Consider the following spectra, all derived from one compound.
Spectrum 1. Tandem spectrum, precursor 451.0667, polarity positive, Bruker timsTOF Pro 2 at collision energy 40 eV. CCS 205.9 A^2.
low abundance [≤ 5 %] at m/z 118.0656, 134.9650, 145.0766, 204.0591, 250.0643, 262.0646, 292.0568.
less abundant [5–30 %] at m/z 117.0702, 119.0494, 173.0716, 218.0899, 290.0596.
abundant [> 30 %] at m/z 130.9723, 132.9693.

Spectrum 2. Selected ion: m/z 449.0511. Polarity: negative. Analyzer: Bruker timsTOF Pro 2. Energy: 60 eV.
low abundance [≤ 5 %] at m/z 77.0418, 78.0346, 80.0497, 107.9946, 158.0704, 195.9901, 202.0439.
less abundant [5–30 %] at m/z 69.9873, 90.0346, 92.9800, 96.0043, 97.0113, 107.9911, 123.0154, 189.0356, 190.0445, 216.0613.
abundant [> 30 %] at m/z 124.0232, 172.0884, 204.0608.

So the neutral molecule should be 450.0594 from 451.0667 as [M+H]+, 450.0584 from 449.0511 as [M-H]-.
Deduce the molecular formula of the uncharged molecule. C19H19ClN4O3S2. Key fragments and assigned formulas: from the [M+H]+ precursor, 290.0596 C13H12N3O3S+; 130.9723 C5H4ClS+. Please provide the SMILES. s1c(Cl)ccc1CN(C)C(=O)CSc1nnc(-c2ccc(C)cc2)n1CC(=O)O.
